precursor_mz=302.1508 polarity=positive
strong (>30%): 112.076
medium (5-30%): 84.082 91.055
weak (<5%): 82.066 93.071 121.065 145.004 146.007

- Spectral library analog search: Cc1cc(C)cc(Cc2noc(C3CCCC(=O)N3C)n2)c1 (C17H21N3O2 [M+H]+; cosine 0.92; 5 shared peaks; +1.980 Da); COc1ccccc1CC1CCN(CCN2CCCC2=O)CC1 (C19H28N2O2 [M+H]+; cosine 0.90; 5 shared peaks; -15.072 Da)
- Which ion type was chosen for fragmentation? [M+H]+
- Give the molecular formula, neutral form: C16H19N3O3
- Assign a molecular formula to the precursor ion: C16H20N3O3+
- Structure, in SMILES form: COc1ccccc1Cc1noc(C2CCCC(=O)N2C)n1
- MS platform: Bruker timsTOF Pro 2
- CE: 40 eV
- Collision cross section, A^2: 170.1
